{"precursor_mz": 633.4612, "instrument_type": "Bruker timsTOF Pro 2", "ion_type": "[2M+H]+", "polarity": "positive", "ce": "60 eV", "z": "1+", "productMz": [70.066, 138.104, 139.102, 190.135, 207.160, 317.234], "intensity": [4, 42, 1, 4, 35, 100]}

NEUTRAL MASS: 316.2263
FORMULA: C18H28N4O
FRAGMENTS: 317.234 C18H29N4O+; 207.160 C11H19N4+; 190.135 C11H16N3+; 138.104 C7H12N3+; 70.066 C4H8N+
DIAGNOSTIC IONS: 70.066 = pyrrolinium (proline/pyrrolidine immonium)
SMILES: O=C(C1CCCCC1)N1CCCC1c1nnc2n1CCCCC2
NAME: 1-cyclohexanecarbonyl-2-{5H,6H,7H,8H,9H-[1,2,4]triazolo[4,3-a]azepin-3-yl}pyrrolidine
